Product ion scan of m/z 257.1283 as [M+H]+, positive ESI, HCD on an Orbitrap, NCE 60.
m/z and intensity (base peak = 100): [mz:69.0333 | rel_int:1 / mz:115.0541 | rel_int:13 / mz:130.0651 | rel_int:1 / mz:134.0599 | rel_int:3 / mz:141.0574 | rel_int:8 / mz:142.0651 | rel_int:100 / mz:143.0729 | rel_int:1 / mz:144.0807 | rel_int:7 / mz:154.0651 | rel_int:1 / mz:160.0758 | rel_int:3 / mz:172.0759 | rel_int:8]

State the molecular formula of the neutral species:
C15H16N2O2
Propose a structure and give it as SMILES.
COc1ccc2cccnc2c1CNC(=O)C1CC1
